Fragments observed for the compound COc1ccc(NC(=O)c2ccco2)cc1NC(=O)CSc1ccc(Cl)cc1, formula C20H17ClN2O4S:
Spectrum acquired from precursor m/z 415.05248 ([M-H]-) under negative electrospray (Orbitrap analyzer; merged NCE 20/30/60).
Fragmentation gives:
61.98769:999 142.97186:188[C6H4ClS-] 216.05263:163[C11H8N2O3-] 415.05176:146[C20H16ClN2O4S-] 257.05556:132[C13H9N2O4-] 182.96648:118[C8H4ClOS-] 242.03192:82[C12H6N2O4-] 156.98734:59 241.02345:56[C12H5N2O4-] 400.02774:43[C19H13ClN2O4S-] 148.02708:41 175.01363:39
